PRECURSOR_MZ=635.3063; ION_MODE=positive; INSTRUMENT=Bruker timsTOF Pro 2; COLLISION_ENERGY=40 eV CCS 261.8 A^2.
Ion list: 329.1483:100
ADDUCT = [2M+Na]+
NEUTRAL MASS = 306.1580
FORMULA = C16H22N2O4
FRAGMENTS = 329.1483 C16H22N2NaO4+
